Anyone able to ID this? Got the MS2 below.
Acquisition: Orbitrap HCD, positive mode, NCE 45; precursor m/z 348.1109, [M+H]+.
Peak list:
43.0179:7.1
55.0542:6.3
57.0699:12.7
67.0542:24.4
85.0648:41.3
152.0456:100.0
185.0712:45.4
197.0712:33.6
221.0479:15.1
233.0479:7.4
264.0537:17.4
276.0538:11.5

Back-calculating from [M+H]+, 348.1109 - 1.0073 yields a neutral mass of 347.1036 Da.
Candidate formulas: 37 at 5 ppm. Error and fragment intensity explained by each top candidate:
C17H18ClN3O3 -0.1 ppm, 100%
C16H18N3O4P +0.4 ppm, 100%
C15H14FN5O4 +1.8 ppm, 100%
C17H18ClN3O3 or C16H18N3O4P? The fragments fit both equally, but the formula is C17H18ClN3O3 (-0.1 ppm, RDBE 10).
Which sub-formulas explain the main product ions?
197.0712 C12H9N2O+, loss of C5H10ClNO2
185.0712 C11H9N2O+, loss of C6H10ClNO2
152.0456 C6H6N3O2+, loss of C11H13ClO
85.0648 C5H9O+, loss of C12H10ClN3O2
67.0542 C5H7+, loss of C12H12ClN3O3
Structural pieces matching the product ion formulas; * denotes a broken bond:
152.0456 *C1NC(=O)NC2=C1C(=O)N(*)C2
85.0648 *CC1CCCO1
Structure: O=C1NC2=C(C(=O)N(CC3CCCO3)C2)C(c2ccccc2Cl)N1 (C17H18ClN3O3).
